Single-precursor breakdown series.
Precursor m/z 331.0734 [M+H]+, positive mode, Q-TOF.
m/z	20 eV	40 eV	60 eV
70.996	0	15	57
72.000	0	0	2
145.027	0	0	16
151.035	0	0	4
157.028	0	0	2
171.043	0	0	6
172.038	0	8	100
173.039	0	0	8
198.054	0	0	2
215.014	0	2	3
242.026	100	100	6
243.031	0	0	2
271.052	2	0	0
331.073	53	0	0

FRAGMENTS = 242.026 C11H7F3NS+; 145.027 C7H4F3+
FORMULA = C14H13F3N2O2S
SMILES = COCC(=O)NCc1csc(-c2ccc(C(F)(F)F)cc2)n1
